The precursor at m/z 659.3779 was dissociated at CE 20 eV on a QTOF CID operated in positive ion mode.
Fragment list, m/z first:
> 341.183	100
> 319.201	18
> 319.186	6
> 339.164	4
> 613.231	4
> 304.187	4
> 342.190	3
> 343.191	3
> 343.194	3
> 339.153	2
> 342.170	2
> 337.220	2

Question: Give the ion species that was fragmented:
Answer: [2M+Na]+
Question: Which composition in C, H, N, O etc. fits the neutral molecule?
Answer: C18H26N2O3
